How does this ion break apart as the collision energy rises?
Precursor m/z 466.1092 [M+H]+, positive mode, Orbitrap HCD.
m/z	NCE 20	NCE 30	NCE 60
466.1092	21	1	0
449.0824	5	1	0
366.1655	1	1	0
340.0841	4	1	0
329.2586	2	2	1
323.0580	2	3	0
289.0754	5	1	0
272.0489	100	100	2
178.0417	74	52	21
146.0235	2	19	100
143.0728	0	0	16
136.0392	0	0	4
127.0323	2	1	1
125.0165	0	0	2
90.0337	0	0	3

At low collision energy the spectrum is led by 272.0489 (C13H10N3O2S+); at high energy, 146.0235 (C8H4NO2+) takes over.
{"fragments": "272.0489 C13H10N3O2S+; 178.0417 C10H9ClN+; 146.0235 C8H4NO2+; 143.0728 C10H9N+", "formula": "C23H20ClN5O2S", "smiles": "Clc1ccc2[nH]cc(CCNC(=O)c3cccc(NC(=O)c4nnc(C5CC5)s4)c3)c2c1", "name": "N-(3-{[2-(5-CHLORO-1H-INDOL-3-YL)ETHYL]CARBAMOYL}PHENYL)-5-CYCLOPROPYL-1,3,4-THIADIAZOLE-2-CARBOXAMIDE"}
